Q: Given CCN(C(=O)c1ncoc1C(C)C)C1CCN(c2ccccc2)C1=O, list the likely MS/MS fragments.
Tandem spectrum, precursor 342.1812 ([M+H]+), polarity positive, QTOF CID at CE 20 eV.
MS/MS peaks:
342.182	100
138.056	65
209.129	18
203.119	13
106.066	6
132.082	5
231.113	3
183.113	3
160.076	3
243.113	3
